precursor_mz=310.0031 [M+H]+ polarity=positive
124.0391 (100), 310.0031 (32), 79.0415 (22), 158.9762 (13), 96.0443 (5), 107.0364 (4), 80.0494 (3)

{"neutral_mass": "308.9959", "candidate_formulas": "C14H9Cl2NO3 (-0.4 ppm), C7H9Cl2N7OS (-2.6 ppm), C11H8N3O4PS (-4.8 ppm); 34 CHNOPSFCl formulas within 5 ppm", "formula": "C14H9Cl2NO3", "fragments": "158.9762 C7H5Cl2+; 124.0391 C6H6NO2+; 79.0415 C5H5N+", "smiles": "O=C(COC(=O)c1ccncc1)c1ccc(Cl)c(Cl)c1", "instrument": "Orbitrap ID-X", "collision_energy": "NCE 45%"}
